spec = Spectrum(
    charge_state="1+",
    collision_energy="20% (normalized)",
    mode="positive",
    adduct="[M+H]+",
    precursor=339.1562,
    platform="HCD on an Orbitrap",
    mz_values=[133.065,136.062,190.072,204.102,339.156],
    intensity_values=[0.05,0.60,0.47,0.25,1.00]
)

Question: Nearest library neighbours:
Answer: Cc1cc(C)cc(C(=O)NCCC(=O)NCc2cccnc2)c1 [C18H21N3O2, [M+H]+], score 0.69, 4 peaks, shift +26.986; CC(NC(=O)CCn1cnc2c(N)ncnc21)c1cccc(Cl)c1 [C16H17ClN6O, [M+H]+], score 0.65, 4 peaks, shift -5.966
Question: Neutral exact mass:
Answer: 338.1491
Question: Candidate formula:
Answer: C17H18N6O2
Question: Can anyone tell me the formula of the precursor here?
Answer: C17H19N6O2+
Question: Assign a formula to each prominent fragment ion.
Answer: 204.102 C12H14NO2+, 190.072 C8H8N5O+, 136.062 C5H6N5+, 133.065 C9H9O+
Question: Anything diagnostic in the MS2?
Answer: 136.062 = protonated adenine
Question: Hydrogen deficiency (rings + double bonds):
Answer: 12
Question: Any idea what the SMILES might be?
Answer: Nc1ncnc2c1ncn2CCC(=O)NC1COc2ccccc2C1
